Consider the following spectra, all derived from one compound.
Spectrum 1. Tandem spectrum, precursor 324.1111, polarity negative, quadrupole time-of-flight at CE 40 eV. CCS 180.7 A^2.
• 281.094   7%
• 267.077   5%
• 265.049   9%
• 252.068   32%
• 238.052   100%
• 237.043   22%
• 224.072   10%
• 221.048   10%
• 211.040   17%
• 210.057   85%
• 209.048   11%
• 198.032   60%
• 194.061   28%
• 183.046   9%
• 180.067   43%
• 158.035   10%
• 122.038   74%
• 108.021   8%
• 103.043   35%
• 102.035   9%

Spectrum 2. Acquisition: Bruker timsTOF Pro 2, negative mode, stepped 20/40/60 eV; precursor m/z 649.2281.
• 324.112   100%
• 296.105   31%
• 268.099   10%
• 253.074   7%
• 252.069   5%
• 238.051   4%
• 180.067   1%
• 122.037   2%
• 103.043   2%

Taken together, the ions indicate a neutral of 325.1184 from 324.1111 as [M-H]-, 325.1177 from 649.2281 as [2M-H]-.
Composition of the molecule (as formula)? C16H15N5O3. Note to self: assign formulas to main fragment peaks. from the [2M-H]- precursor, 324.112 C16H14N5O3-, 238.051 C14H8NO3-. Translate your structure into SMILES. COc1cc(OC)cc(C(=O)Nc2cccc(-c3nnn[nH]3)c2)c1.
